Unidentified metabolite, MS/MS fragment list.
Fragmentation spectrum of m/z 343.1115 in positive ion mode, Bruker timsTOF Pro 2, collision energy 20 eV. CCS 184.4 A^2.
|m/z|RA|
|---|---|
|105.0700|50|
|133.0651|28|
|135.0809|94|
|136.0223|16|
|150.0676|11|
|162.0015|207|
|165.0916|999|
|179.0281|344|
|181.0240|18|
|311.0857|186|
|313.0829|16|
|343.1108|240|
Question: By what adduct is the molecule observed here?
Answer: [M+H]+
Question: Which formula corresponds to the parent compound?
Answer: C18H18N2O3S
Question: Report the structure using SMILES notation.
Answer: COCC(NC(=O)c1ccc2ncsc2c1)c1cccc(OC)c1
